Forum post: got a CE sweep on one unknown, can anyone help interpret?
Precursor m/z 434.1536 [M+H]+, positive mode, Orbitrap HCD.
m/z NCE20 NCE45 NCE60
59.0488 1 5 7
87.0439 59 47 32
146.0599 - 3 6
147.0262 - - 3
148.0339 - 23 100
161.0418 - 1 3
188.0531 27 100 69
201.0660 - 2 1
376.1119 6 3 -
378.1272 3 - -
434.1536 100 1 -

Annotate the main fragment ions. 188.0531 C11H10NS+; 87.0439 C4H7O2+. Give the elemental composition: C24H23N3O3S. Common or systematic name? PHT-7.3. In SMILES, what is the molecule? Cc1ccc(-c2csc(Cn3nc(CC4OCCCO4)c4ccccc4c3=O)n2)cc1.
